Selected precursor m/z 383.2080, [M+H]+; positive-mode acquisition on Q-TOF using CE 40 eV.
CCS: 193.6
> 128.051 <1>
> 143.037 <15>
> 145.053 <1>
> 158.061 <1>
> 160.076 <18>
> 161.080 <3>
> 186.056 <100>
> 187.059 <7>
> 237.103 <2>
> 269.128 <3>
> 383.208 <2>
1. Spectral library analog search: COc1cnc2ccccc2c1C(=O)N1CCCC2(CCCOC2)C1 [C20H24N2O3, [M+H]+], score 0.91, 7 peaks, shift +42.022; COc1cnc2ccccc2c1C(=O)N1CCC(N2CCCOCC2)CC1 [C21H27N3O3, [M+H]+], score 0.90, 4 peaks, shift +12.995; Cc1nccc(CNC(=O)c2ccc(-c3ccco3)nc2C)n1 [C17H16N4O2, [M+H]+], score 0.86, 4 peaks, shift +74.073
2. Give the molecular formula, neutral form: C21H26N4O3
3. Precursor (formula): C21H27N4O3+
4. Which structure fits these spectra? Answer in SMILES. c12ccccc1ncc(OC)c2C(=O)N1CCC(N2CCN(CC)C2=O)CC1
